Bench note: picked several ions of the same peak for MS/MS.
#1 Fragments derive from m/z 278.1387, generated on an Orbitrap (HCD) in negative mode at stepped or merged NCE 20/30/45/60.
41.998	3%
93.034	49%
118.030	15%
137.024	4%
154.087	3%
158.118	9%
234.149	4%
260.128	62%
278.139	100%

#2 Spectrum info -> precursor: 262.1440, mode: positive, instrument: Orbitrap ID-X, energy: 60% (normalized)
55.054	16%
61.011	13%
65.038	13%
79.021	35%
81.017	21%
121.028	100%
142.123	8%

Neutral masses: 279.1460 from 278.1387 as [M-H]-; 279.1473 from 262.1440 as [M+H-H2O]+.
Formula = C15H21NO4
Fragments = from the [M-H]- precursor, 260.128 C15H18NO3-; 234.149 C14H20NO2-; 158.118 C8H16NO2-; 118.030 C7H4NO-; 93.034 C6H5O-
Class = Benzene and substituted derivatives / Benzoic acids and derivatives
Smiles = O=C(O)CCCCCCCNC(=O)c1ccccc1O
Name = Salcaprozic acid
